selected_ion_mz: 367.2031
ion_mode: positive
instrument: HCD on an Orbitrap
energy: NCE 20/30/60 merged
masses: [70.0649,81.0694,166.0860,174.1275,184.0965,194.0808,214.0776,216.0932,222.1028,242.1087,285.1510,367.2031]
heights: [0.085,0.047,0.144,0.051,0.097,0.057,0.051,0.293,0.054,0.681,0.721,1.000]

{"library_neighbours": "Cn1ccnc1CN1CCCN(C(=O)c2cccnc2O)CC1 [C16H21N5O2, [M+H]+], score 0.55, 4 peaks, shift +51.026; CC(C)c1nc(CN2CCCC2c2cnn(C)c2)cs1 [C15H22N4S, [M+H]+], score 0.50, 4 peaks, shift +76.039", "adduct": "[M+H]+", "neutral_mass": "366.1968", "formula": "C20H23FN6", "smiles": "Cc1cnn(CCN2CCN(c3ncnc(-c4ccccc4)c3F)CC2)c1"}
